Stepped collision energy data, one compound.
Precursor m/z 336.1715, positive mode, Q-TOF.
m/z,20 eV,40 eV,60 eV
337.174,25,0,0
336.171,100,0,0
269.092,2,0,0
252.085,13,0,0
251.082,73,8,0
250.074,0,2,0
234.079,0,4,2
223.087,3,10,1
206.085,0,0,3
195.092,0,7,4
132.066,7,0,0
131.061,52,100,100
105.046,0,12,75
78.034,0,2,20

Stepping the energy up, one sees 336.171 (C20H22N3O2+) lose its lead to 131.061 (C8H7N2+).
- Ionized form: [M+H]+
- Best-fit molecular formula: C20H21N3O2
- Which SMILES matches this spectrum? CCN(C(=O)c1cccc(OCc2cn3ccccc3n2)c1)C1CC1
